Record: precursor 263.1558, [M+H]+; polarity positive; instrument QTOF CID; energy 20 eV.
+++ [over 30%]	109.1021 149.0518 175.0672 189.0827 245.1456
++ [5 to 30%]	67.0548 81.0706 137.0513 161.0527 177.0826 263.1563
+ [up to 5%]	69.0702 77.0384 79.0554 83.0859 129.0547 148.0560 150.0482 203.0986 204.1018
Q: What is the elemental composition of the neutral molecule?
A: C15H19FN2O
Q: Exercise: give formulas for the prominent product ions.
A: 245.1456 C15H18FN2+, 189.0827 C11H10FN2+, 175.0672 C10H8FN2+, 149.0518 C8H6FN2+, 109.1021 C8H13+
Q: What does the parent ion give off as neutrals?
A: H2O (water) to 245.1456
Q: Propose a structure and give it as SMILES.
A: CC(C)C(O)C1(CNc2ccc(C#N)cc2F)CC1
